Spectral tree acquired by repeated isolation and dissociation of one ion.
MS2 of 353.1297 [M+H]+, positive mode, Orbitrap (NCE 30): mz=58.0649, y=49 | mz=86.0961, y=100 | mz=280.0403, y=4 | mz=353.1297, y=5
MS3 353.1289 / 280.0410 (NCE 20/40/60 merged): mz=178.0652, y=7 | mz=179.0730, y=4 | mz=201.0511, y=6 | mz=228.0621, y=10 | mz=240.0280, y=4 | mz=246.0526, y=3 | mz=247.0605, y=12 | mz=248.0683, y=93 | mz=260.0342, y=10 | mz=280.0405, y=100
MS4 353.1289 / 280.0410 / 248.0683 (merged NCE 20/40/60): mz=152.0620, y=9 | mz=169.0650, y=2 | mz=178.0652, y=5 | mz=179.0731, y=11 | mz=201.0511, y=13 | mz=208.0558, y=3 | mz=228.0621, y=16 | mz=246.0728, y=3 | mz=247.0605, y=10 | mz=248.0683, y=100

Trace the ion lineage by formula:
C18H20F3N2S+, minus C4H11N gives C14H9F3NS+, minus S gives C14H9F3N+
- So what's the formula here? C18H19F3N2S
- Enter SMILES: CN(C)CCCN1c2ccccc2Sc2ccc(C(F)(F)F)cc21
- Compound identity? triflupromazine
